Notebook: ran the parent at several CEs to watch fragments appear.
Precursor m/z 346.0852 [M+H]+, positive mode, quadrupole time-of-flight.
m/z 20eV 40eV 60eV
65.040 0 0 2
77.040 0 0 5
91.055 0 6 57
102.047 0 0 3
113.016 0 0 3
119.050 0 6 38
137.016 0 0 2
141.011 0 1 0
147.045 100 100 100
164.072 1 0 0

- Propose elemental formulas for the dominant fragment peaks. 147.045 C9H7O2+, 119.050 C8H7O+, 91.055 C7H7+
- Composition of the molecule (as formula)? C18H16ClNO4
- Proposed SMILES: O=C(O)CC(NC(=O)c1ccc2c(c1)CCO2)c1cccc(Cl)c1
